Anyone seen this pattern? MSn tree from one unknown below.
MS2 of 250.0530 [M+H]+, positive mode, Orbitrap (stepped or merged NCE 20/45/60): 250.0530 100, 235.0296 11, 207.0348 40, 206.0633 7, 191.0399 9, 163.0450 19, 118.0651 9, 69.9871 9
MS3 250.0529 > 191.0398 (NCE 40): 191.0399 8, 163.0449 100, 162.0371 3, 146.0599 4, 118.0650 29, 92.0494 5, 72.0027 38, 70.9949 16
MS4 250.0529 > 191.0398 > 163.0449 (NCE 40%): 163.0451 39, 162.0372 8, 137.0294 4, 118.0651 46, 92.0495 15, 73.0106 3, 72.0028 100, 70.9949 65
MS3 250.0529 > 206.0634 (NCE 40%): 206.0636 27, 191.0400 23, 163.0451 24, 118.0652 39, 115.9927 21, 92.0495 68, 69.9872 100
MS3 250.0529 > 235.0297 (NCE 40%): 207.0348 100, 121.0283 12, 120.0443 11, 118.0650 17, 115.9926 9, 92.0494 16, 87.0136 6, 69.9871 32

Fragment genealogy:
C12H12NO3S+ -(C2H3O2)-> C10H9NOS+ -(CO)-> C9H9NS+
C12H12NO3S+ -(CO2)-> C11H12NOS+
C12H12NO3S+ -(CH3)-> C11H9NO3S+
formula: C12H11NO3S
smiles: COc1cccc(-c2nc(C)c(C(=O)O)s2)c1
